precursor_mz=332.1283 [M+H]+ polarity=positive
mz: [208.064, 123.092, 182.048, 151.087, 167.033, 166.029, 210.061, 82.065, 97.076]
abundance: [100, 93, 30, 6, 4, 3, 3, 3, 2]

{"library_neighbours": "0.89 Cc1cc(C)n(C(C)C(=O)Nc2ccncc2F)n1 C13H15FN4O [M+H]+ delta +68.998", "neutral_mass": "331.1200", "formula": "C16H18ClN5O", "fragments": "208.064 C10H11ClN3+, 182.048 C8H9ClN3+, 123.092 C7H11N2+", "groups": "amide; benzene ring; imidazole; pyrazole; aryl chloride", "smiles": "Cc1cc(C)n(C(C)C(=O)Nc2nc3cccc(Cl)c3n2C)n1", "instrument": "Bruker timsTOF Pro 2", "collision_energy": "40 eV", "ccs": "180.0"}
